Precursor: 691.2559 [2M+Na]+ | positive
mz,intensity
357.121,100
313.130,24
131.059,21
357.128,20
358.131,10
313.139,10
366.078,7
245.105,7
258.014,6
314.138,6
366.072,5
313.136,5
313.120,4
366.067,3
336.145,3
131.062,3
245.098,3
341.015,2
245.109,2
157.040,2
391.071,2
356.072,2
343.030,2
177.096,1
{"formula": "C17H19FN2O4", "smiles": "O=C(Cc1ccccc1F)N1CCN(C(=O)C2(C(=O)O)CC2)CC1", "instrument": "Bruker timsTOF Pro 2", "collision_energy": "40 eV", "ccs": "236.7"}
